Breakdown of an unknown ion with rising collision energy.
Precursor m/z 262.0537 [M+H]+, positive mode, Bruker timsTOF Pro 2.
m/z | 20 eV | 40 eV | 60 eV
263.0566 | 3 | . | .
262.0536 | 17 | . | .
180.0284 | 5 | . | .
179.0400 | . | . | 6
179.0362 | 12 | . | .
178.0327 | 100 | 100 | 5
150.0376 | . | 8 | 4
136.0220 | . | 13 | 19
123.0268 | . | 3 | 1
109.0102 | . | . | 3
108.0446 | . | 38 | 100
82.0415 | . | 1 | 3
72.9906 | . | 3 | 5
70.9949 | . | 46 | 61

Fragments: 178.0327 C9H8NOS+; 136.0220 C7H6NS+
Formula: C13H11NO3S
Smiles: C#CCOC(=O)Cc1csc(-c2ccc(C)o2)n1
